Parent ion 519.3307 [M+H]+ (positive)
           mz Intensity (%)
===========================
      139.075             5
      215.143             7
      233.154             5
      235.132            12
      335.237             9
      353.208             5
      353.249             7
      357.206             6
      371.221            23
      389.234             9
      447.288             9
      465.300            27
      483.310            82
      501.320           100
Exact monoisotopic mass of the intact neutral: 518.3244. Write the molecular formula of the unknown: C30H46O7. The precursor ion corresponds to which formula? C30H47O7+. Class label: Lipids and lipid-like molecules > Prenol lipids. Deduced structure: CC(CC(=O)CC(C)C1CC(O)C2(C)C3=C(C(=O)CC12C)C1(C)CCC(O)C(C)(C)C1CC3O)C(=O)O. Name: Ganoderic Acid C2. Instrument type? Orbitrap ID-X. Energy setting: NCE 20.
